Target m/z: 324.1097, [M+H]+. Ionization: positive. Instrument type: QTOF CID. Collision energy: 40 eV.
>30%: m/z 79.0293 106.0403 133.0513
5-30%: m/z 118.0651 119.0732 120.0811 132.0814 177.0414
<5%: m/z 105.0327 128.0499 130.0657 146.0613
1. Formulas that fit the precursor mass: C16H13N5O3 (+1.8 ppm), C14H15F2N5S (+2.5 ppm), C14H10FN9 (-5.9 ppm); 54 CHNOPSFCl formulas within 10 ppm
2. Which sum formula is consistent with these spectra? C16H13N5O3
3. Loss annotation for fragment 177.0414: C9H9NO
4. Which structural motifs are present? amide; benzene ring; pyrimidine
5. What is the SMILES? O=C(Cn1c(-c2ncccn2)noc1=O)N1CCc2ccccc21
